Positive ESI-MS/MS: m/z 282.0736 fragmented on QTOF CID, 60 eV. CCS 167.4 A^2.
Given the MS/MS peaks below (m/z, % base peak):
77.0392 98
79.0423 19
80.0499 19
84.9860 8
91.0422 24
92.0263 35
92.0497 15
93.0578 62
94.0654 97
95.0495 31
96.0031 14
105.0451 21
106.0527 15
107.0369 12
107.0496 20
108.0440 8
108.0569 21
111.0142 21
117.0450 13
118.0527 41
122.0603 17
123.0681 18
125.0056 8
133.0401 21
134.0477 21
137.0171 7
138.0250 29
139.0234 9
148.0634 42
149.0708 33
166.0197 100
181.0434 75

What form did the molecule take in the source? [M+H]+. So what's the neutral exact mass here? 281.0657. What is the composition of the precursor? C12H16N3OS2+. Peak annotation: 107.0496 C7H7O+; 95.0495 C6H7O+; 94.0654 C6H8N+; 93.0578 C6H7N+; 91.0422 C6H5N+; 80.0499 C5H6N+; 79.0423 C5H5N+; 77.0392 C6H5+. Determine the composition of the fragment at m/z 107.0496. C7H7O+. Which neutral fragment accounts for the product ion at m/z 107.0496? C5H9N3S2. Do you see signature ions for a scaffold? 77.0392 = phenyl. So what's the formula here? C12H15N3OS2. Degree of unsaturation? 7. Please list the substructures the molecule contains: methoxy; aniline nitrogen; thioether; benzene ring. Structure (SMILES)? c1(SC(C)C)nnc(Nc2cccc(OC)c2)s1.
